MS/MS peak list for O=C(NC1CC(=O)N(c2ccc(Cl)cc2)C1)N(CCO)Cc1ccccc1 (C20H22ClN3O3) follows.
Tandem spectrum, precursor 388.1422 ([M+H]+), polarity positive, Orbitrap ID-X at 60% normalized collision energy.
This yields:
m/z 74.0961 [3]  91.0538 [100](C7H7+)  130.0645 [4](C9H8N+)  131.0723 [3](C9H9N+)  138.0102 [4](C7H5ClN+)  152.0253 [3]  166.0414 [6](C9H9ClN+)  194.0364 [35](C10H9ClNO+)
